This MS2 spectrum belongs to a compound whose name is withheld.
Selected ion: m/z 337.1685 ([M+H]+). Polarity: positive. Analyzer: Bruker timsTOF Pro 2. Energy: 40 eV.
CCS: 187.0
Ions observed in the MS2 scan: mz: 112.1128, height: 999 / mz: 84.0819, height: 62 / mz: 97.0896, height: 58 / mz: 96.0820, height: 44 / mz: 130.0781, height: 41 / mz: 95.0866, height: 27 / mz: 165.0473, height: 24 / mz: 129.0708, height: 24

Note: [M+H]+ assumed; M = 337.1685 - 1.0073 = 336.1612 Da.
Against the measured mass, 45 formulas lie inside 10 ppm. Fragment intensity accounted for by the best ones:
C18H25ClN2O2 +2.3 ppm, 100%
C17H25N2O3P +2.8 ppm, 100%
C24H20N2 -4.2 ppm, 100%
C16H21FN4O3 +4.3 ppm, 100%
C19H20N4O2 +7.7 ppm, 100%
Tie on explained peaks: C18H25ClN2O2 vs C24H20N2. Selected C18H25ClN2O2 at +2.3 ppm, RDBE 7.
Fragment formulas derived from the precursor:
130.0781 C10H10+, loss of C8H16ClN2O2
112.1128 C7H14N+, loss of C11H12ClNO2
97.0896 C6H11N+, loss of C12H15ClNO2
96.0820 C6H10N+, loss of C12H16ClNO2
84.0819 C5H10N+, loss of C13H16ClNO2
The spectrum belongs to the C18H25ClN2O2 compound CC(C)(O)C1CCCN1C(=O)NC1CC(c2ccccc2Cl)C1.
